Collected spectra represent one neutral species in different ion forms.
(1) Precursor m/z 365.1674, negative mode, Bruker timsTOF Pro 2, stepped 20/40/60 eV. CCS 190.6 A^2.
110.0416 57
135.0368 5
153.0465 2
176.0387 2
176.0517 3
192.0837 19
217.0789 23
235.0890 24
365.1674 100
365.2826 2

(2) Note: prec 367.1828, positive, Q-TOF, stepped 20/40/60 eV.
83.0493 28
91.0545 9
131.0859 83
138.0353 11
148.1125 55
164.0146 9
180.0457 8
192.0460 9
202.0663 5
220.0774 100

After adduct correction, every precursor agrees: 366.1747 from 365.1674 as [M-H]-, 366.1755 from 367.1828 as [M+H]+.
Q: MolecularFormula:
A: C22H23FN2O2
Q: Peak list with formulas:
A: from the [M+H]+ precursor, 220.0774 C12H11FNO2+, 148.1125 C10H14N+, 138.0353 C7H5FNO+, 131.0859 C10H11+, 83.0493 C5H7O+
Q: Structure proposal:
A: CC1CC1C(=O)Nc1ccc(F)cc1C(=O)NC1CCc2ccccc2C1
